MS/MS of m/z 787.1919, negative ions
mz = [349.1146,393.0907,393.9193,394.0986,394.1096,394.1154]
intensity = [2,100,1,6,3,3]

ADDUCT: [2M-H]-
NEUTRAL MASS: 394.0987
FORMULA: C21H18N2O4S
INSTRUMENT: Bruker timsTOF Pro 2
COLLISION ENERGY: 20 eV
CCS: 263.7
